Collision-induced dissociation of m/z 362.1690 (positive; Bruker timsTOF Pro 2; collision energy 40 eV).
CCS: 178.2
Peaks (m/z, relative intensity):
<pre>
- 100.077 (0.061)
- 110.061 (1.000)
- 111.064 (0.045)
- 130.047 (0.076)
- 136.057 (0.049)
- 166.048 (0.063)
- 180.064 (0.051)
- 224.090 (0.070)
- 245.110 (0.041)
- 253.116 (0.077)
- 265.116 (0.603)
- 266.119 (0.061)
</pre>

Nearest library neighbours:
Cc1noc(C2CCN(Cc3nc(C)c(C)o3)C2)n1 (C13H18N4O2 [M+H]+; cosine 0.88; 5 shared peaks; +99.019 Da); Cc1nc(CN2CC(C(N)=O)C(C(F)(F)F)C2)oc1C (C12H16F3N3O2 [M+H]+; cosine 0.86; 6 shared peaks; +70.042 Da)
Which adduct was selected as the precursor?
[M+H]+
Formulas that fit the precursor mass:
C16H22F3N3O3 (+1.1 ppm), C14H19N9O3 (+1.8 ppm), C19H24FN3OS (-1.9 ppm); 66 CHNOPSFCl formulas within 10 ppm
Which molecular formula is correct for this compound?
C16H22F3N3O3
Formula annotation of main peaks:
265.116 C11H16F3N2O2+, 253.116 C10H16F3N2O2+, 224.090 C9H13F3NO2+, 166.048 C6H7F3NO+, 100.077 C5H10NO+
Ring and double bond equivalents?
6
Deduced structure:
Cc1nc(CN2CC(C(=O)N3CCOCC3)C(C(F)(F)F)C2)oc1C
Identify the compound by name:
rac-4-[(3R,4R)-1-[(4,5-dimethyl-1,3-oxazol-2-yl)methyl]-4-(trifluoromethyl)pyrrolidine-3-carbonyl]morpholine
